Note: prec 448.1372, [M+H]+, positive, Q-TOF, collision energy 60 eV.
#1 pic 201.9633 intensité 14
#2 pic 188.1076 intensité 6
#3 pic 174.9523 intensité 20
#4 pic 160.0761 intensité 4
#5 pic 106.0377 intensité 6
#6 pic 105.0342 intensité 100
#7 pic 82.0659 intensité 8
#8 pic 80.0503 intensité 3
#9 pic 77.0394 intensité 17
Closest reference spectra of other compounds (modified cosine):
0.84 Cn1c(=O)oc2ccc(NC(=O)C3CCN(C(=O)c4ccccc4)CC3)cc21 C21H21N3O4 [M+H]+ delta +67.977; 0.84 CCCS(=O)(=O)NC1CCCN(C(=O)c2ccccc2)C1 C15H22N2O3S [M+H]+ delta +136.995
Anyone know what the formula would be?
C21H25N3O4S2
Peak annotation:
201.9633 C6H4NO3S2+, 188.1076 C12H14NO+, 174.9523 C5H3O3S2+, 160.0761 C10H10NO+, 105.0342 C7H5O+, 82.0659 C5H8N+, 80.0503 C5H6N+, 77.0394 C6H5+
Characteristic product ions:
105.0342 = benzoyl, 77.0394 = phenyl
In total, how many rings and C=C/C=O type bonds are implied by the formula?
11
Functional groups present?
amide; sulfonamide; benzene ring; piperidine; pyrrolidine; thiophene
Structural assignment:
O=C(NC1CCN(C(=O)c2sccc2S(=O)(=O)N2CCCC2)CC1)c1ccccc1
